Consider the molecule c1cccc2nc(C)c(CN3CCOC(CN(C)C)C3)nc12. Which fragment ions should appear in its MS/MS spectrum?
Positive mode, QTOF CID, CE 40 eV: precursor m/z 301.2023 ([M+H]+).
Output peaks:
strong (>30%): 157.0765 [C10H9N2+]
medium (5-30%): 130.0655 156.0691 [C10H8N2+] 159.0921 [C10H11N2+] 171.0926 [C11H11N2+] 200.1184 [C12H14N3+] 256.1443 [C15H18N3O+]
weak (<5%): 98.0608 [C5H8NO+] 112.0771 [C6H10NO+] 142.0546 [C9H6N2+] 145.0775 [C9H9N2+] 183.0912 [C12H11N2+] 184.0880 [C11H10N3+] 185.1090 [C12H13N2+] 195.0923 [C13H11N2+] 198.1036 [C12H12N3+]
CCS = 169.0
